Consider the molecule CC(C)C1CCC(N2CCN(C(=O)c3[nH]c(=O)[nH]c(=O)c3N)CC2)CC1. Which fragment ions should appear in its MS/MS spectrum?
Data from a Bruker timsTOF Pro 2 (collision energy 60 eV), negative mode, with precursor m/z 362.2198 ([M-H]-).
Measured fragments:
above 30% of base peak: [80.0248 [C3H2N3-]; 81.9924; 83.0242 [C3H3N2O-]; 109.0031 [C4HN2O2-]; 126.0305 [C4H4N3O2-]; 152.0101 [C5H2N3O3-]]
5-30%: [108.0199 [C4H2N3O-]; 319.2127 [C17H27N4O2-]]
Ion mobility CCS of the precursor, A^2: 203.1
